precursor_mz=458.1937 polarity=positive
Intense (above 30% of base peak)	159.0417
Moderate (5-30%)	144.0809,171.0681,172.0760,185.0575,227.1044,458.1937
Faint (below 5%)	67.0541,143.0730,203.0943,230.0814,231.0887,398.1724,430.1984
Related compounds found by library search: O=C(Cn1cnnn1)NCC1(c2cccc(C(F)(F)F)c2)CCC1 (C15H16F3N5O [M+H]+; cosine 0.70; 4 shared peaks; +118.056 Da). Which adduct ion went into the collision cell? [M+H]+. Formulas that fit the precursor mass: C26H26F3NO3 (-0.1 ppm), C23H36ClNO2S2 (-2.6 ppm), C21H30ClF2N5S (-3.1 ppm), C15H30Cl2FN9O2 (-4.2 ppm), C17H34ClFN5O2PS (+4.6 ppm); 91 CHNOPSFCl formulas within 5 ppm. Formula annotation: C26H26F3NO3. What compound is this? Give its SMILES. O=C(O)CC1CCc2c1[nH]c1ccc(OCc3ccc(C4CCCC4)c(C(F)(F)F)c3)cc21. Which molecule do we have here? Etrasimod. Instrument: Orbitrap ID-X. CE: merged NCE 20/30/60.
